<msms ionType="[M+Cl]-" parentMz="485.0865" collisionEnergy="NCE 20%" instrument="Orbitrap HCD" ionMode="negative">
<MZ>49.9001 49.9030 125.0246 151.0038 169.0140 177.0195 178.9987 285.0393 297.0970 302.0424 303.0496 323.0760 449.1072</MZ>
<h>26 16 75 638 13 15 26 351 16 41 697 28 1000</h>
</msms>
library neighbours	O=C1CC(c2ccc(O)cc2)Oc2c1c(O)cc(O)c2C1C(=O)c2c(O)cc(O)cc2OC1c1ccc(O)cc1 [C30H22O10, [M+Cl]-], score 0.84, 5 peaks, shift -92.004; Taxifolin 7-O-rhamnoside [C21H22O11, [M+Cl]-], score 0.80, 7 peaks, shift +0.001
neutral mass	450.1162
formula	C21H22O11
fragments	449.1072 C21H21O11-, 302.0424 C15H10O7-, 151.0038 C7H3O4-, 125.0246 C6H5O3-
neutral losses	ClH (hydrogen chloride) to 449.1072
class	Flavonoid glycosides
groups	ketone, phenol, alcohol, glycoside, benzene ring
smiles	CC1OC(OC2C(=O)c3c(O)cc(O)cc3OC2c2ccc(O)c(O)c2)C(O)C(O)C1O
name	Astilbin
reported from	Smilax glabra, Vitis vinifera and 20 more
